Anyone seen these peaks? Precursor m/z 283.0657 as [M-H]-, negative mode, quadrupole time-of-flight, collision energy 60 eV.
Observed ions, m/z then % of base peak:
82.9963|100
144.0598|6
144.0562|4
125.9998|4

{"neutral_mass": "284.0732", "precursor_ion": "C14H11N4OS-", "fragments": "144.0562 C8H6N3-; 82.9963 C4H3S-", "formula": "C14H12N4OS", "rdbe": "11", "groups": "amide; benzene ring; thiophene", "smiles": "O=C(NCc1nc(-c2ccccc2)n[nH]1)c1cccs1"}
